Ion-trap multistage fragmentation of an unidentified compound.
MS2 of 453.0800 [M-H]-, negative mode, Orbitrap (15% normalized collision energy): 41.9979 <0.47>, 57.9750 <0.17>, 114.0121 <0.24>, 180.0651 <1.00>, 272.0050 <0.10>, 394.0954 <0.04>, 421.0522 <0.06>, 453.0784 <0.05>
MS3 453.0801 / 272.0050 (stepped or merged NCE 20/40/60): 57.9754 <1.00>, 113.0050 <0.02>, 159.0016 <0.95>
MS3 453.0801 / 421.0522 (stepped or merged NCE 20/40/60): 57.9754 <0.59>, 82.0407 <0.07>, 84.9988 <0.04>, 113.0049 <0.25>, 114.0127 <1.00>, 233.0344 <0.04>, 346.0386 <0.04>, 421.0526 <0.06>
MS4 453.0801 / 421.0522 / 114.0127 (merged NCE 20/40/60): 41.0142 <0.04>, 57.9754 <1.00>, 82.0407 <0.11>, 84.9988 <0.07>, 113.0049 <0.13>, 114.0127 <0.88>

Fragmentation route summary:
C20H17N6O3S2-, minus CH4O gives C19H13N6O2S2-
1. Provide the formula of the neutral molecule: C20H18N6O3S2
2. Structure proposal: COc1cccc(OC)c1C(=O)NC(=S)Nc1cccc(-c2nn3c(C)nnc3s2)c1
